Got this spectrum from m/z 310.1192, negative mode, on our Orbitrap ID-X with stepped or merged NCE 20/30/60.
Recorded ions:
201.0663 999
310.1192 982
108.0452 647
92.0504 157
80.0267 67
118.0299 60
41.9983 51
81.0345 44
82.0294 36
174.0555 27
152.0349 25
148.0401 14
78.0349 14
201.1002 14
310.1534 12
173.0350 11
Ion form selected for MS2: [M-H]-
Anyone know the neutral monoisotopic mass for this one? 311.1270
Formula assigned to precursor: C17H16N3O3-
Formula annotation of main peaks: 201.0663 C11H9N2O2-, 118.0299 C7H4NO-, 108.0452 C6H6NO-, 92.0504 C6H6N-, 41.9983 CNO-
Propose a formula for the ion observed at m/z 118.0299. C7H4NO-
Loss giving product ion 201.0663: C6H7NO
Which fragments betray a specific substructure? 41.9983 = cyanate
Elemental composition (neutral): C17H17N3O3
How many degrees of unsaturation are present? 11
Q: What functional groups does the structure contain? amide; benzene ring; pyridine
Inferred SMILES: Cn1c(C(=O)Nc2ccc(C(=O)NC3CC3)cc2)cccc1=O
